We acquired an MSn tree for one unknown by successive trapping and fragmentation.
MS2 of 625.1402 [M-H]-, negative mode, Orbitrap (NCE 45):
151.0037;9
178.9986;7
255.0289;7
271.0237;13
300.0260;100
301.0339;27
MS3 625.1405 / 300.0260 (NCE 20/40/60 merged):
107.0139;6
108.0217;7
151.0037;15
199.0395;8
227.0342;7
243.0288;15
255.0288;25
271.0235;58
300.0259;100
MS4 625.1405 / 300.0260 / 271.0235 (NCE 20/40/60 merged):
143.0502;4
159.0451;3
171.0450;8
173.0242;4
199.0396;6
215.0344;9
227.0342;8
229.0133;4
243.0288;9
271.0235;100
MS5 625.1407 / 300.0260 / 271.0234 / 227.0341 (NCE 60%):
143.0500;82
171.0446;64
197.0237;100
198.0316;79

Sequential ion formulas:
C27H29O17-, minus C12H21O10 gives C15H8O7-, minus CHO gives C14H7O6-, minus CO2 gives C13H7O4-
Elemental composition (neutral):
C27H30O17
Canonical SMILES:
O=c1c(OC2OC(CO)C(OC3OC(CO)C(O)C(O)C3O)C(O)C2O)c(-c2ccc(O)c(O)c2)oc2cc(O)cc(O)c12
